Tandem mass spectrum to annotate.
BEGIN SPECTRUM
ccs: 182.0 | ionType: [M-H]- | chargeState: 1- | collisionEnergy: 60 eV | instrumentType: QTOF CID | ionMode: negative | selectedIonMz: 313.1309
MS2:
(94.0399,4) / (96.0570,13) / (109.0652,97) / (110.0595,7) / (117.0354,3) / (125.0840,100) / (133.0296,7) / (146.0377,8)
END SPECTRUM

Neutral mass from [M-H]-: 313.1309 + 1.0073 = 314.1382 Da.
Elemental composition C16H18N4O3 (+0.9 ppm, RDBE 10), picked from 40 formulas within 10 ppm.
Peak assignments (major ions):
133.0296 C8H5O2-, loss of C8H12N4O
125.0840 C5H9N4-, loss of C11H8O3
117.0354 C8H5O-, loss of C8H12N4O2
96.0570 C4H6N3-, loss of C12H11NO3
94.0399 C4H4N3-, loss of C12H13NO3
Final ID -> CCc1nc(CNC(=O)Cc2coc3cc(OC)ccc23)n[nH]1 | C16H18N4O3
